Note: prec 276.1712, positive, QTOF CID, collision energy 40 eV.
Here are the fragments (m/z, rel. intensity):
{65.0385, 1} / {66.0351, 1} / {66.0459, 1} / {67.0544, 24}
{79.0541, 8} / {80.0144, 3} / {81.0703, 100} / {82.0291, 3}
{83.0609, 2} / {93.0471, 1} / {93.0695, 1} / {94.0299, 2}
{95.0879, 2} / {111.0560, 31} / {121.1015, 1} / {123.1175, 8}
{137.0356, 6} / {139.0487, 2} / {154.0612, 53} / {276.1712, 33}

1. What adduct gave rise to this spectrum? [M+H]+
2. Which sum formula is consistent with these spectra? C15H21N3O2
3. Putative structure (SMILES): CC(NC(=O)c1ccc(=O)n(C)n1)C1CC2CCC1C2
